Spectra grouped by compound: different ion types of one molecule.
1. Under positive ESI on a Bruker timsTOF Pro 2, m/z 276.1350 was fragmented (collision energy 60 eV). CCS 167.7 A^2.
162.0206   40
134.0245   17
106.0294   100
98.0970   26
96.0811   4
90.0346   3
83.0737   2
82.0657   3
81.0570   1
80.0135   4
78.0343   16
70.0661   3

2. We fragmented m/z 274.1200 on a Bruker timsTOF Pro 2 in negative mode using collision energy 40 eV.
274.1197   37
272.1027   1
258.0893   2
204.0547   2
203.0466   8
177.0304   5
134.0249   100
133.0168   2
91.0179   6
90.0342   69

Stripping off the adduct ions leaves 275.1277 from 276.1350 as [M+H]+; 275.1273 from 274.1200 as [M-H]-.
1. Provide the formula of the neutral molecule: C14H17N3O3
2. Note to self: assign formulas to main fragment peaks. from the [M-H]- precursor, 203.0466 C10H7N2O3-, 177.0304 C8H5N2O3-, 134.0249 C7H4NO2-, 90.0342 C6H4N-
3. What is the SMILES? CN1CCC(NC(=O)c2cccc3oc(=O)[nH]c23)CC1
